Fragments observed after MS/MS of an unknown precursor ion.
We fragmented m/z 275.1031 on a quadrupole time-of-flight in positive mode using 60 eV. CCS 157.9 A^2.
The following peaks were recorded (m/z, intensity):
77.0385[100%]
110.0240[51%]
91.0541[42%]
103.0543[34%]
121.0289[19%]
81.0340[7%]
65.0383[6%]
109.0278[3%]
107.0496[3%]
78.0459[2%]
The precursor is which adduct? [M+H]+. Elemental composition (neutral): C14H14N2O4. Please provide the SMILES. Cc1cc(C(=O)NCC2COc3ccccc3O2)no1.
